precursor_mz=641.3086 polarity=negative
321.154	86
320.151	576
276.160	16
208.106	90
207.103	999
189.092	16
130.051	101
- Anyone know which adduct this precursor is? [2M-H]-
- Neutral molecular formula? C17H23NO5
- Major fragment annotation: 320.151 C17H22NO5-, 130.051 C5H8NO3-
- Substructures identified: carboxylic acid, amide, methoxy, benzene ring, morpholine
- Canonical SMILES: N1(C(=O)CCCCc2ccc(OC)cc2)CCOCC1C(=O)O
- Instrument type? Bruker timsTOF Pro 2
- CE: 40 eV
- CCS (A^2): 244.0
